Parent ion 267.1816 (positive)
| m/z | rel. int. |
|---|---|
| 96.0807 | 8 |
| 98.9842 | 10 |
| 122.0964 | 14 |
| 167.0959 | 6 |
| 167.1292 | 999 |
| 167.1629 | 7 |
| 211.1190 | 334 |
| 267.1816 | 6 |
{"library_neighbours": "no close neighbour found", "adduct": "[M+H]+", "candidate_formulas": "C13H22N4O2 (+0.2 ppm), C8H23ClN8 (+3.4 ppm), C10H23FN4O3 (-4.1 ppm)", "formula": "C13H22N4O2", "precursor_ion": "C13H23N4O2+", "fragments": "211.1190 C9H15N4O2+, 167.1292 C8H15N4+", "smiles": "CC(C)(C)OC(=O)N1CCCCC(c2cn[nH]n2)C1", "instrument": "Orbitrap ID-X", "collision_energy": "15% (normalized)"}
